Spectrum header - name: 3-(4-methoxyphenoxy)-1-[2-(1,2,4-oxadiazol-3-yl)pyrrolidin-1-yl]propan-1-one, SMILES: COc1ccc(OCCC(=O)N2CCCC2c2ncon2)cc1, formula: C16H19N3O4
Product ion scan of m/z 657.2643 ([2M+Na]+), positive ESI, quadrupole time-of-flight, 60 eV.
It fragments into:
{"masses": [340.128, 179.071, 137.060, 70.065],
 "heights": [1000, 68, 57, 450],
 "ann": ["C16H19N3NaO4+", "C10H11O3+", "C8H9O2+", "C4H8N+"]}
